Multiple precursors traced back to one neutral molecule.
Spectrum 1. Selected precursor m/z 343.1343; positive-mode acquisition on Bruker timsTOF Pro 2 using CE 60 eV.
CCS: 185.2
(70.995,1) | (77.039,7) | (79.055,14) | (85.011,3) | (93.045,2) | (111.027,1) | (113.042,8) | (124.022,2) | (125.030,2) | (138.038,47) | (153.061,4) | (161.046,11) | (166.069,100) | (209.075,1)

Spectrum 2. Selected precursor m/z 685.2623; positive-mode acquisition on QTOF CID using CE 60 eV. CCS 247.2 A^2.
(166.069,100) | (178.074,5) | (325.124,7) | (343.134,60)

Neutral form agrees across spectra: 342.1270 from 343.1343 as [M+H]+, 342.1275 from 685.2623 as [2M+H]+.
1. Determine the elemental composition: C16H18N6OS
2. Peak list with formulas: from the [2M+H]+ precursor, 343.134 C16H19N6OS+; 325.124 C16H17N6S+; 166.069 C9H12NS+
3. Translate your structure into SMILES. Cc1ccnc2nc(C(=O)NCCc3nc4c(s3)CCCC4)nn12
